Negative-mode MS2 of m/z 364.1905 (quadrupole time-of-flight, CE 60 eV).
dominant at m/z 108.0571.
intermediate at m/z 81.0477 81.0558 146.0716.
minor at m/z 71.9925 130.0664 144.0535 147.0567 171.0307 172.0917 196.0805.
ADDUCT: [M-H]-
FORMULA: C19H23N7O
SMILES: Cc1cc2ncc(C(=O)N3CCCC3Cn3cc(C4CC4)nn3)c(C)n2n1
